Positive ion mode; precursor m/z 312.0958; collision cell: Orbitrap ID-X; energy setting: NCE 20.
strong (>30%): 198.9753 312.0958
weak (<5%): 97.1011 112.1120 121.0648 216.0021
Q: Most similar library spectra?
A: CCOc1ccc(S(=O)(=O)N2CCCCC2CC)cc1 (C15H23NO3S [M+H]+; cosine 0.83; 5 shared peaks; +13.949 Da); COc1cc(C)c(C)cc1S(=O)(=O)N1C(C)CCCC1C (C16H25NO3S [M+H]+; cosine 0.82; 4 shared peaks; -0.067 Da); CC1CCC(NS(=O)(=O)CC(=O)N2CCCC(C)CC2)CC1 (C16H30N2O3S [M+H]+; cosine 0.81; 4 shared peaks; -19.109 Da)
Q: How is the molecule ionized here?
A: [M+H]+
Q: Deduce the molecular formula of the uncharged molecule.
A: C15H22BrNO
Q: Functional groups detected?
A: methoxy; secondary amine; benzene ring; aryl bromide
Q: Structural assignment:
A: COc1ccc(Br)cc1CNC1CCCCC1C
